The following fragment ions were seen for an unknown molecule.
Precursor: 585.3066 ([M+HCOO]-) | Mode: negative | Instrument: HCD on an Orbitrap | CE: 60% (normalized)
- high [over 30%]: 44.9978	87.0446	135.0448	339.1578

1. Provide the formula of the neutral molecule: C32H44O7
2. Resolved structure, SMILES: CC(C)C(=O)OCC(=O)C12OC(C3CCCCC3)OC1CC1C3CCC4=CC(=O)C=CC4(C)C3C(O)CC12C
3. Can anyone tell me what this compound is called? Ciclesonide
